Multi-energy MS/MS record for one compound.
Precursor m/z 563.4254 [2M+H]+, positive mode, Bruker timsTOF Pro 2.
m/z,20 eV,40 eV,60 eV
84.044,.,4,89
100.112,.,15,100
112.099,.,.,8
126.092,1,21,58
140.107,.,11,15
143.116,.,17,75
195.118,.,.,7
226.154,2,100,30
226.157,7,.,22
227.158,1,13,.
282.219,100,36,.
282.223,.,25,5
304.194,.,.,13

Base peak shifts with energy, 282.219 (C15H28N3O2+) first, then 100.112 (C6H14N+) at the top of the ramp.
{"formula": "C15H27N3O2", "smiles": "C=C(C)CN(CC)C(=O)NC1CC(=O)N(C(C)(C)C)C1"}
